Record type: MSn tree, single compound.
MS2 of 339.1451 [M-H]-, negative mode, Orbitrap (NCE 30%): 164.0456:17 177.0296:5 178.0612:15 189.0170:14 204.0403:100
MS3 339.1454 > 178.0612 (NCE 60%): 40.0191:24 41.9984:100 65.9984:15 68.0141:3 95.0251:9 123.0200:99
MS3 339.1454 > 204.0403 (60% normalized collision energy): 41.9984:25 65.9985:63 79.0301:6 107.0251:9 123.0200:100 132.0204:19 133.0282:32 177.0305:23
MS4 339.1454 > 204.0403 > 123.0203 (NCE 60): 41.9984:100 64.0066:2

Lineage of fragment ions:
C18H19N4O3- -(C10H11NO)-> C8H8N3O2-
C18H19N4O3- -(C9H13N)-> C9H6N3O3-
FORMULA: C18H20N4O3
NAME: 2-{3,6-DIMETHYL-4-OXO-4H,5H-[1,2]OXAZOLO[5,4-D]PYRIMIDIN-5-YL}-N-(2,4,6-TRIMETHYLPHENYL)ACETAMIDE
SMILES: Cc1cc(C)c(NC(=O)Cn2c(C)nc3onc(C)c3c2=O)c(C)c1
